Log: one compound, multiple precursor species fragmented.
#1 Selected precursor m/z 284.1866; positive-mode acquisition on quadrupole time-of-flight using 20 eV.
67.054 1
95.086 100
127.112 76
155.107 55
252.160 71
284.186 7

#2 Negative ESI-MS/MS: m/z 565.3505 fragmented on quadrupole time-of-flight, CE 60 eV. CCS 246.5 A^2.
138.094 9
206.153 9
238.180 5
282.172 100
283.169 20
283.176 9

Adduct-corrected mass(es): 283.1793 from 284.1866 as [M+H]+; 283.1789 from 565.3505 as [2M-H]-.
Q: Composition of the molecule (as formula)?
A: C15H25NO4
Q: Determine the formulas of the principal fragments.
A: from the [M+H]+ precursor, 252.160 C14H22NO3+, 155.107 C9H15O2+, 127.112 C8H15O+, 95.086 C7H11+
Q: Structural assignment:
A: C1CC(C(=O)O)CCN1C(=O)C1(CCOC)CCCC1
